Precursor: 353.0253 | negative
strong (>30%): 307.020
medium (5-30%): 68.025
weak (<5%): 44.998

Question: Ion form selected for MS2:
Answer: [M+HCOO]-
Question: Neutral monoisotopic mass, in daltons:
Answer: 308.0273
Question: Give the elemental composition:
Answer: C12H13BrN4O
Question: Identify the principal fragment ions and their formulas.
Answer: 307.020 C12H12BrN4O-; 68.025 C2H2N3-
Question: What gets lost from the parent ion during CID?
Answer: CH2O2 (formic acid from the adduct) to 307.020
Question: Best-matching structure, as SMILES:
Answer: CC(CNC(=O)c1cccc(Br)c1)n1cncn1
Question: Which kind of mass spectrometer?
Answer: Orbitrap ID-X
Question: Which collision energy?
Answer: 15% (normalized)
